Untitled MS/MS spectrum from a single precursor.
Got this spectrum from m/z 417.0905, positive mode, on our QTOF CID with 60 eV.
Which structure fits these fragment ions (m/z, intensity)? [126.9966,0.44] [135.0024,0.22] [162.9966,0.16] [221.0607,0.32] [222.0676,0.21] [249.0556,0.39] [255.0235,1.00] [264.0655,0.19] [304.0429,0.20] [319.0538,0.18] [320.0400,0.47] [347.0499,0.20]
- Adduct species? [M+H]+
- Mass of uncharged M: 416.0831
- Top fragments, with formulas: 255.0235 C13H7N2O2S+, 249.0556 C16H9O3+, 126.9966 C4H3N2OS+
- Annotate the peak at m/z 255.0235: C13H7N2O2S+
- Proposed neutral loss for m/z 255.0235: C10H10O2
- What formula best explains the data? C23H16N2O4S
- Calc. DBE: 17
- Which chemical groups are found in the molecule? lactam, benzene ring, thiazole
- Candidate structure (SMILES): C=CCOc1cccc(C2c3c(oc4ccccc4c3=O)C(=O)N2c2nccs2)c1
